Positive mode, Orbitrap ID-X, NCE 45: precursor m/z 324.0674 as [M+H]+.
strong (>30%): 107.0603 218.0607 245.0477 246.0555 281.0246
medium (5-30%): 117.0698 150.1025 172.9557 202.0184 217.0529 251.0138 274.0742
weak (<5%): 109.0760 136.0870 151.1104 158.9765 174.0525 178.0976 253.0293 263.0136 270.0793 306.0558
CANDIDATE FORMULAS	C10H12ClF2N5O3 (+1.4 ppm), C15H15Cl2N3O (+2.8 ppm), C9H20F2NO3PS2 (+3.4 ppm); 42 CHNOPSFCl formulas within 5 ppm
FORMULA	C15H15Cl2N3O
RDBE	9
GROUPS	ketone, benzene ring, imidazole, aryl chloride
SMILES	Cc1cnc(C(=CN(C)C)C(=O)c2ccc(Cl)cc2Cl)[nH]1
